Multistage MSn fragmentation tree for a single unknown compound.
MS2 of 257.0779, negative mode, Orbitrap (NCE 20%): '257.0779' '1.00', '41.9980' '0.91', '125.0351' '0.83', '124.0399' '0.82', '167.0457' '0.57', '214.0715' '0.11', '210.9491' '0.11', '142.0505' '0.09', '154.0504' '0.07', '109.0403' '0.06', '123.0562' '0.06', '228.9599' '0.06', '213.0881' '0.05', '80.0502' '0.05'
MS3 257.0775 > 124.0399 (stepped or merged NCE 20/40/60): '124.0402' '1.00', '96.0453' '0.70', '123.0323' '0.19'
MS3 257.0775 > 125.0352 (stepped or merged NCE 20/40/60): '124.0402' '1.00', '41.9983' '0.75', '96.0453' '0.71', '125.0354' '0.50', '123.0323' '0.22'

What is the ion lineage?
C10H13N2O6- -(C4H7NO4)-> C6H6NO2-
C10H13N2O6- -(C5H8O4)-> C5H5N2O2-
Adduct	[M-H]-
Formula	C10H14N2O6
Np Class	Carbohydrates; Nucleosides
Name	5-Methyluridine
Smiles	Cc1cn(C2OC(CO)C(O)C2O)c(=O)[nH]c1=O
Reported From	Ctenodiscus crispatus
